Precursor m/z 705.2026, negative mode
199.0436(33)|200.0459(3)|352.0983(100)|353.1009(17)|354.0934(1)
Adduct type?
[2M-H]-
Formula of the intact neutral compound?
C15H19N3O5S
Identity:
2-(4-methoxy-2,5-dimethylbenzenesulfonamido)-2-(1-methyl-1H-pyrazol-5-yl)acetic acid
Structure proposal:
COc1cc(C)c(S(=O)(=O)NC(C(=O)O)c2ccnn2C)cc1C
Which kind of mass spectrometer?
Bruker timsTOF Pro 2
Which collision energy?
20 eV
CCS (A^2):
245.0
